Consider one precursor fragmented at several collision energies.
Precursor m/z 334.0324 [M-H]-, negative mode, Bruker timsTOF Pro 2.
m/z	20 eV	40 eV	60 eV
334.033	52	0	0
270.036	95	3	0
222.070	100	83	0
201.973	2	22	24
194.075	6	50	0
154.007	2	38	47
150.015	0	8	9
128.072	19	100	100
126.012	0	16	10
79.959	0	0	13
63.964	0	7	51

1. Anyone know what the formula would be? C13H15ClFNO4S
2. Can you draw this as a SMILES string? O=C(O)C1CCCN(S(=O)(=O)Cc2c(F)cccc2Cl)C1
